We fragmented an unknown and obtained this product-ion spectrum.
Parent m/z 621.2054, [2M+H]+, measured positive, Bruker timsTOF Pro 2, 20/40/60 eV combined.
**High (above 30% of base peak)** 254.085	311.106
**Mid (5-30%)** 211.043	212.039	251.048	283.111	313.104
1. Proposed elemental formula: C14H18N2O4S
2. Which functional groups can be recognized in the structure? amide; lactam; benzene ring; piperazine
3. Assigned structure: CC(C)S(=O)(=O)c1ccc(C(=O)N2CCNC(=O)C2)cc1
